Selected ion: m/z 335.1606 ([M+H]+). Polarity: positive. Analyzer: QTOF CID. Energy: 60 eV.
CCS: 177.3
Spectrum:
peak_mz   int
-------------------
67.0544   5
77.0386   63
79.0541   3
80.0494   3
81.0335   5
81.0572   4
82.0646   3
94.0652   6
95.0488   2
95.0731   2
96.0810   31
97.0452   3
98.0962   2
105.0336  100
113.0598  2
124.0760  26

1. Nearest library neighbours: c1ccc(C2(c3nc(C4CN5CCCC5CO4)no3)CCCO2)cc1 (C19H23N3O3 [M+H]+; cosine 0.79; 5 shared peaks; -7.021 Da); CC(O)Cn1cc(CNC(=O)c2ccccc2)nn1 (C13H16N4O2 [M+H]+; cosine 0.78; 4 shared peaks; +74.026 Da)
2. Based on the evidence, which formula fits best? C17H22N2O5
3. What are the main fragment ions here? 105.0336 C7H5O+, 96.0810 C6H10N+, 77.0386 C6H5+
4. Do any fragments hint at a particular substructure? 105.0336 = benzoyl; 77.0386 = phenyl
5. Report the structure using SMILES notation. COCC1(C(=O)O)CCCN(C(=O)CNC(=O)c2ccccc2)C1
6. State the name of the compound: 3-(methoxymethyl)-1-[2-(phenylformamido)acetyl]piperidine-3-carboxylic acid
